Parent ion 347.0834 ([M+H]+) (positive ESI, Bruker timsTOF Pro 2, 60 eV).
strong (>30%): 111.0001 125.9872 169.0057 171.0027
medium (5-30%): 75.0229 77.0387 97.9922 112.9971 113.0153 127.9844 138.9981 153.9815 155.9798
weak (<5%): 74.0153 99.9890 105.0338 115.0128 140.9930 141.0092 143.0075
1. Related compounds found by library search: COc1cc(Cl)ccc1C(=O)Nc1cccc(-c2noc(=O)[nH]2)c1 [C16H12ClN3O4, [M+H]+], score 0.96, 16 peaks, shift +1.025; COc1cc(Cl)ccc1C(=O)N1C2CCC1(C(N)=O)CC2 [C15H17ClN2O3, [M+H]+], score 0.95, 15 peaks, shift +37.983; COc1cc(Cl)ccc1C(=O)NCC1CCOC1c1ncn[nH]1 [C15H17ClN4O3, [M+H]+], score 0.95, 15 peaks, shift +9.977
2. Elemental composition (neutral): C14H19ClN2O4S
3. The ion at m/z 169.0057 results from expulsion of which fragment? C6H14N2O2S
4. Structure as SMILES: COc1cc(Cl)ccc1C(=O)N1CCCC(CS(N)(=O)=O)C1
5. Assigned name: [1-(4-chloro-2-methoxybenzoyl)piperidin-3-yl]methanesulfonamide
